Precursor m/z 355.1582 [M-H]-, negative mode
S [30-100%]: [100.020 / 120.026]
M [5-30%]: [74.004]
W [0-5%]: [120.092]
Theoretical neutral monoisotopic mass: 356.1649
Determine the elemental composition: C19H21FN4O2
What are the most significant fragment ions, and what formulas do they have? 120.026 C7H3FN-; 74.004 C5N-
Top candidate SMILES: CCn1cc(C2OCCCC2CNC(=O)c2ccc(F)c(C#N)c2)cn1
MS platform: Bruker timsTOF Pro 2
Energy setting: 40 eV
Collision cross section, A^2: 188.6
